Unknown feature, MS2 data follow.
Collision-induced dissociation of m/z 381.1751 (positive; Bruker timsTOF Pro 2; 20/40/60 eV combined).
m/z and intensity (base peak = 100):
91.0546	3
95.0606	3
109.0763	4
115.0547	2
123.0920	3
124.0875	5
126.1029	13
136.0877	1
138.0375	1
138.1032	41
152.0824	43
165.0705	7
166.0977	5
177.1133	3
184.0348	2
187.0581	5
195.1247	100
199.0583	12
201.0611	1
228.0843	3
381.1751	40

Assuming [M+H]+, subtracting the adduct gives 381.1751 - 1.0073 = 380.1678 Da for the neutral.
Accurate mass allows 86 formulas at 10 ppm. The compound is C21H24N4OS (+1.9 ppm, 12 rings plus double bonds).
What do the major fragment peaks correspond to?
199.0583 C13H11S+, loss of C8H14N4O
195.1247 C9H15N4O+, loss of C12H10S
166.0977 C8H12N3O+, loss of C13H13NS
152.0824 C7H10N3O+, loss of C14H15NS
138.1032 C7H12N3+, loss of C14H13NOS
126.1029 C6H12N3+, loss of C15H13NOS
124.0875 C6H10N3+, loss of C15H15NOS
Solution: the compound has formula C21H24N4OS and SMILES Cn1nc(C)c(NC(=O)CN2CCc3sccc3C2c2ccccc2)c1C.
